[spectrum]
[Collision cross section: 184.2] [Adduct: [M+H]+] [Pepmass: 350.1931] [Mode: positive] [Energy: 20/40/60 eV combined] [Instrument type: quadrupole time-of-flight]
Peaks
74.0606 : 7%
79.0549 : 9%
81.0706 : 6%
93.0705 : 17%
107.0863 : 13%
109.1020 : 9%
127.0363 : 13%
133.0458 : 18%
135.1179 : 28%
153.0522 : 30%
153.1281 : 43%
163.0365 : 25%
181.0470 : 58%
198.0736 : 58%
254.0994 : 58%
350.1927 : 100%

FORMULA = C20H25F2NO2
SMILES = C1CC(NC(=O)C2CC2c2ccc(F)cc2F)CC2(CCCCC2)O1
